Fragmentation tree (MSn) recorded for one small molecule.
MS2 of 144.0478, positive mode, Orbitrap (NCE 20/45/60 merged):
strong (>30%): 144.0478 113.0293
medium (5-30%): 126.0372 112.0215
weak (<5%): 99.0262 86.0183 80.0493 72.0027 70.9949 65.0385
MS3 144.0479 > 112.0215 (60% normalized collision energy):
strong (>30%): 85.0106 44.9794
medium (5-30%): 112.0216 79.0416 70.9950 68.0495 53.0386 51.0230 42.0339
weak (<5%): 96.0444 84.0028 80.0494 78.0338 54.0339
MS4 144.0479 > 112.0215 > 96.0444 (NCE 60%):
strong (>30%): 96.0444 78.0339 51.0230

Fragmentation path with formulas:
C6H10NOS+ -(CH4O)-> C5H6NS+
ADDUCT: [M+H-2H2O]+
FORMULA: C6H13NO3S
SMILES: NC(CSCCCO)C(=O)O
NAME: Fudosteine
